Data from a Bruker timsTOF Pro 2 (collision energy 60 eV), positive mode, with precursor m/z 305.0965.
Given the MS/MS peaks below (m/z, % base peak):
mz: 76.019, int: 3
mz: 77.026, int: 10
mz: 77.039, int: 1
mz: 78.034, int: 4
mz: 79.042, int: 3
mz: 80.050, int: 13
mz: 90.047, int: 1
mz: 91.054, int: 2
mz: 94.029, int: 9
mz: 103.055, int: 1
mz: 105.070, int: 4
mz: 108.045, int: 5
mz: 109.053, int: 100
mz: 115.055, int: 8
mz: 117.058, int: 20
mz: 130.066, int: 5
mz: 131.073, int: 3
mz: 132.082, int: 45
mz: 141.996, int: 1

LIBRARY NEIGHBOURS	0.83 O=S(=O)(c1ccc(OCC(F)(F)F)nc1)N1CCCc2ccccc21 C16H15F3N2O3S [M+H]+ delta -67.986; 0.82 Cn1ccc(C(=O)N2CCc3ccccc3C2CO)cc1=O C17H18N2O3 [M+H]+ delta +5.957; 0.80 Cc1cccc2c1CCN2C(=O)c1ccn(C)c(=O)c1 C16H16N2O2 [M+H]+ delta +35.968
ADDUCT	[M+H]+
NEUTRAL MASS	304.0882
FORMULA	C15H16N2O3S
SMILES	COc1ccc(S(=O)(=O)N2CCCc3ccccc32)cn1
